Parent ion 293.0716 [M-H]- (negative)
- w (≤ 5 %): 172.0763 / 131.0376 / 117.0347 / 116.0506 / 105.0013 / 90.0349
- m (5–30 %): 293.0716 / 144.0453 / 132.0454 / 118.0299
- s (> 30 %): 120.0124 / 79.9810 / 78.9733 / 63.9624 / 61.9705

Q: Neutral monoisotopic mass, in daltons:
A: 294.0787
Q: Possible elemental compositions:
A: C13H20Cl2O3 (-0.2 ppm), C12H14N4O3S (+0.7 ppm), C10H16F2N4S2 (+1.5 ppm), C8H17ClF2N2O5 (-1.8 ppm), C9H15FN4O4S (-3.2 ppm); 25 CHNOPSFCl formulas within 5 ppm
Q: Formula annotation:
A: C12H14N4O3S
Q: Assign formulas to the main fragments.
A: 120.0124 C3H6NO2S-; 79.9810 H2NO2S-; 78.9733 HNO2S-; 63.9624 O2S-; 61.9705 NOS-
Q: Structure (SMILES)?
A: O=S(=O)(NCc1cn(-c2ccc(O)cc2)nn1)C1CC1
Q: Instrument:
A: Orbitrap ID-X, MSn scans merged into one pseudo-MS2
Q: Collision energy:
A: merged NCE 20/30/40/60
